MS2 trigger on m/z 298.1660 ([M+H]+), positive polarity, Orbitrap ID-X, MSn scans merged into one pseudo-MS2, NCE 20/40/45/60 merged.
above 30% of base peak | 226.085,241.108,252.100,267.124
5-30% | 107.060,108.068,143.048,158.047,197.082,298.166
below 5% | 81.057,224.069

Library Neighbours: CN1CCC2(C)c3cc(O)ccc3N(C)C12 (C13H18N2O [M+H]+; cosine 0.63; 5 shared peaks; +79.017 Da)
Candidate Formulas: C12H24FNO6 (-0.1 ppm), C16H19N5O (-0.8 ppm), C8H21ClFN9 (-1.8 ppm), C13H28FNOS2 (-3.1 ppm); 10 CHNOPSFCl formulas within 5 ppm
Formula: C16H19N5O
Fragments: 267.124 C15H15N4O+; 252.100 C14H12N4O+; 241.108 C13H13N4O+; 226.085 C12H10N4O+; 224.069 C12H8N4O+; 197.082 C11H9N4+; 143.048 C8H5N3+; 81.057 C5H7N+
Neutral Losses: CH5N (methylamine) to 267.124
Smiles: CN1CCN(c2cc3c(nn2)Oc2ccccc2N3C)CC1
Name: Pipofezine
